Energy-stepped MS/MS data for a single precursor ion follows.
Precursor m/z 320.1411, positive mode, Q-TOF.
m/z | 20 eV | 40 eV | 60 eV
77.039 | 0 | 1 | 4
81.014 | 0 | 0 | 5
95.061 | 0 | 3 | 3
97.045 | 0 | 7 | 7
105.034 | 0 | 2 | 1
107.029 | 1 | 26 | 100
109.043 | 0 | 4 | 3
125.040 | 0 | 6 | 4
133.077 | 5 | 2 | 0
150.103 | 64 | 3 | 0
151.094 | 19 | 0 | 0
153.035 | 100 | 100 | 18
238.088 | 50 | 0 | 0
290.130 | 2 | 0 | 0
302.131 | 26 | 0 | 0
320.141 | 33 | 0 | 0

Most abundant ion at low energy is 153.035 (C8H6FO2+); at high energy it is 107.029 (C7H4F+).
1. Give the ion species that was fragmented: [M+H]+
2. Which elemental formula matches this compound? C16H18FN3O3
3. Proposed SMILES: Cn1cc(C2OCCC2NC(=O)c2ccc(CO)c(F)c2)cn1
